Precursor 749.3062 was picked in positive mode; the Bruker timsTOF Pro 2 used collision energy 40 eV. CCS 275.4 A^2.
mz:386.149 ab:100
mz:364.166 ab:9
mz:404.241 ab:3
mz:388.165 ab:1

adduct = [2M+Na]+
neutral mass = 363.1583
formula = C21H21N3O3
precursor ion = C42H42N6NaO6+
